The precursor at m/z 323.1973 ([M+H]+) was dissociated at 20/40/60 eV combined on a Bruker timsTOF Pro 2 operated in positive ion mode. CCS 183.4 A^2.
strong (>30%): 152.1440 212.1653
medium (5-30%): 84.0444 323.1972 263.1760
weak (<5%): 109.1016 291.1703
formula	C17H26N2O4
rdbe	6
groups	ester, amide, lactam, methoxy, pyrrolidine
smiles	COC(=O)C1CC(C2CCCCC2)CN1C(=O)C1CCC(=O)N1
name	methyl 4-cyclohexyl-1-(5-oxopyrrolidine-2-carbonyl)pyrrolidine-2-carboxylate
